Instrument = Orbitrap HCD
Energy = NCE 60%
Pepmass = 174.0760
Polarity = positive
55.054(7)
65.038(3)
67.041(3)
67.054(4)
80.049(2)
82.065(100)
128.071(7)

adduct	[M+H]+
formula	C7H11NO4
class	Organic acids and derivatives > Carboxylic acids and derivatives > Amino acids, peptides, and analogues
smiles	NC1(C(=O)O)CCC(C(=O)O)C1
name	trans-ACPD
